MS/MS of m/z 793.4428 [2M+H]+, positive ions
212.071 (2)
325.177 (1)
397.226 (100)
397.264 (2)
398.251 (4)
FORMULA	C22H28N4O3
SMILES	COc1ccc(C(=O)NC2CCN(CC(=O)N(C)C)CC2)cc1-c1ccccn1
NAME	N-{1-[(dimethylcarbamoyl)methyl]piperidin-4-yl}-4-methoxy-3-(pyridin-2-yl)benzamide
INSTRUMENT	Bruker timsTOF Pro 2
COLLISION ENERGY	40 eV
